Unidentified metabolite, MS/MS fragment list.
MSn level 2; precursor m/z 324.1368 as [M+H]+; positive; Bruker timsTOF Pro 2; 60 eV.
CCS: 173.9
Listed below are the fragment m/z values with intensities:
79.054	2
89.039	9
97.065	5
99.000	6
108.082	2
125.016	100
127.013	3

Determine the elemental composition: C17H22ClNO3. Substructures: amide, benzene ring, morpholine, aryl chloride. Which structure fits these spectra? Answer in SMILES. Clc1ccccc1CC(=O)N1CC(C)OC2(CCOC2C)C1.
